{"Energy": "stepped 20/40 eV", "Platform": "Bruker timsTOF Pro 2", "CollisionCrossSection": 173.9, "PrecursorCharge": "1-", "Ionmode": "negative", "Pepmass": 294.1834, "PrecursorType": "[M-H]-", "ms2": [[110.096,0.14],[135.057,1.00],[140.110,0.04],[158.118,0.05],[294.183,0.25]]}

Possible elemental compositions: C15H25N3O3 (+3.7 ppm), C13H27F2N3S (+4.4 ppm), C8H22FN9O2 (+8.9 ppm); 15 CHNOPSFCl formulas within 10 ppm. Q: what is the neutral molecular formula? C15H25N3O3. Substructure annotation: alcohol, nitrile, urea, morpholine. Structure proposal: C1CC1(CC#N)CNC(=O)N1CC(CCO)OC(C)(C)C1.
